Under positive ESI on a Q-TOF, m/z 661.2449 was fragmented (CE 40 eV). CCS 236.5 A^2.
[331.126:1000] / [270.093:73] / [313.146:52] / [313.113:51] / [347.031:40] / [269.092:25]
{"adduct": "[2M+H]+", "formula": "C15H17F3N2O3", "precursor_ion": "C30H35F6N4O6+", "fragments": "331.126 C15H18F3N2O3+"}
